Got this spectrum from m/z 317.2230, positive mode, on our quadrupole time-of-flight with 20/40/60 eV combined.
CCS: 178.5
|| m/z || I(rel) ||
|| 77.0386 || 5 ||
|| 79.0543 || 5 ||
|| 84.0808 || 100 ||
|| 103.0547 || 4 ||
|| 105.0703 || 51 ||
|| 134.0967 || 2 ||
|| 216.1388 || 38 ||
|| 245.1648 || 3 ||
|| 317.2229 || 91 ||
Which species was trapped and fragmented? [M+H]+. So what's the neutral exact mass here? 316.2151. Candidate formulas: C16H29FN2O3 (-1.6 ppm), C19H28N2O2 (+2.0 ppm), C18H33ClO2 (-3.7 ppm); 12 CHNOPSFCl formulas within 10 ppm. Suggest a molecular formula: C19H28N2O2. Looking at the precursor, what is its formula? C19H29N2O2+. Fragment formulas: 216.1388 C14H18NO+, 105.0703 C8H9+, 84.0808 C5H10N+, 79.0543 C6H7+, 77.0386 C6H5+. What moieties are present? amide; secondary amine; benzene ring; piperidine. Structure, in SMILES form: c1ccccc1C(C)C(=O)N1CCCC(NC2CCOCC2)C1. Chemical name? 1-{3-[(oxan-4-yl)amino]piperidin-1-yl}-2-phenylpropan-1-one.
